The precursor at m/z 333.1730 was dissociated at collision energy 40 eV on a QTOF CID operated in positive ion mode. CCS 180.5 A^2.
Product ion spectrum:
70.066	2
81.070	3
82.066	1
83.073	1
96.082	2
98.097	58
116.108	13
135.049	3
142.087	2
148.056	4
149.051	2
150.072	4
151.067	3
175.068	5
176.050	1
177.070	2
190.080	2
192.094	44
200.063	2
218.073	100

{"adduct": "[M+H]+", "formula": "C17H21FN4O2", "rdbe": "9", "smiles": "C1CC(C(C)O)N(C(=O)Nc2cc(-c3ccc(F)cc3)n(C)n2)C1"}
